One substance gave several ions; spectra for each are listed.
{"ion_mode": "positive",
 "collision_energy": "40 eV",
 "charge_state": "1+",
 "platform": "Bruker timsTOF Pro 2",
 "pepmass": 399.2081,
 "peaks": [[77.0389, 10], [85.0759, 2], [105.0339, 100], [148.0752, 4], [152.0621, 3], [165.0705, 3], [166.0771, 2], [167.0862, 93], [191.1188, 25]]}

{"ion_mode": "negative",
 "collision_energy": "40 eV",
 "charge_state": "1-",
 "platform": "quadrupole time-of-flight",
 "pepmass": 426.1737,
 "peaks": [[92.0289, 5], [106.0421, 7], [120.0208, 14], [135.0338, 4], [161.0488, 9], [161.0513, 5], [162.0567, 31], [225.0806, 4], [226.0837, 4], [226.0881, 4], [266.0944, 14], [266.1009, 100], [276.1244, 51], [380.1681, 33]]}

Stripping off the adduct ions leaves 381.1743 from 399.2081 as [M+NH4]+, 381.1755 from 426.1737 as [M+HCOO]-.
formula: C20H25F2NO4
fragments: from the [M+NH4]+ precursor, 148.0752 C9H10NO+, 105.0339 C7H5O+, 77.0389 C6H5+
smiles: CC(C)(C)OC(=O)COc1ccc(C(=O)NC2CC3(C2)CC(F)(F)C3)cc1
